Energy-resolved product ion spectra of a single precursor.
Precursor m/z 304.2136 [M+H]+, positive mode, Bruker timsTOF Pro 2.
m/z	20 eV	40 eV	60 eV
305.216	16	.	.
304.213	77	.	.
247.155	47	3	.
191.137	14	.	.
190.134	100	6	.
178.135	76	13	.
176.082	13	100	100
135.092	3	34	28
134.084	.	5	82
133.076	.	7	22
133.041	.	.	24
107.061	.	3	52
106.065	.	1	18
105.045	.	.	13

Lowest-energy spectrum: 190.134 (C11H16N3+) on top. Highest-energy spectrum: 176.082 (C9H10N3O+) on top.
Fragment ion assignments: 247.155 C13H19N4O+, 190.134 C11H16N3+, 178.135 C10H16N3+, 176.082 C9H10N3O+, 135.092 C8H11N2+, 134.084 C8H10N2+, 133.076 C8H9N2+, 133.041 C7H5N2O+
Composition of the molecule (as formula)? C16H25N5O
Annotated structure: CN1CCN(c2ccc(CNC(=O)NCC3CC3)cn2)CC1
